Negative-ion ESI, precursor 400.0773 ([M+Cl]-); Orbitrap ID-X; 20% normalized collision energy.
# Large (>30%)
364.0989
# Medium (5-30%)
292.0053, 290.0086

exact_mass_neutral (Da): 365.1086. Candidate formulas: C11H25FNO7PS (+1.5 ppm), C21H19NO3S (-1.8 ppm), C14H16FN7O2S (+2.4 ppm); 53 CHNOPSFCl formulas within 5 ppm. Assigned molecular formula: C21H19NO3S. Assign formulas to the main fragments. 364.0989 C21H18NO3S-. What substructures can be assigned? amide; ketone; benzene ring; thiophene. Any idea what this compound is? N-[3-[2-(3,4-dimethylphenyl)-2-oxoethoxy]phenyl]thiophene-2-carboxamide. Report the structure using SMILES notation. Cc1ccc(C(=O)COc2cccc(NC(=O)c3cccs3)c2)cc1C.
